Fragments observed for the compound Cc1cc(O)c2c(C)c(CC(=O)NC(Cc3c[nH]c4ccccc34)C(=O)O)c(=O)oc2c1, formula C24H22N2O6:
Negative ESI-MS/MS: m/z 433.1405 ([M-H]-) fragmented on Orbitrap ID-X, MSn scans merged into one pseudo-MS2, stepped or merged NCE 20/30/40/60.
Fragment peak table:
67.019; 600,
105.071; 182,
123.045; 195,
149.060; 631 [C9H9O2-],
173.060; 401 [C11H9O2-],
201.055; 721 [C12H9O3-],
229.049; 1000 [C13H9O4-],
433.138; 341 [C24H21N2O6-]
